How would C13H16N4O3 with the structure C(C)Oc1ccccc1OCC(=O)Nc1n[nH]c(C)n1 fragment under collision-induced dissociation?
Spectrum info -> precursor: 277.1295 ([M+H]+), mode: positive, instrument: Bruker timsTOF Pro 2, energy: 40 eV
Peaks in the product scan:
77.0387 12
82.0402 18
95.0494 13
98.0589 74
99.0667 28
111.0669 100
123.0440 8
125.0463 37
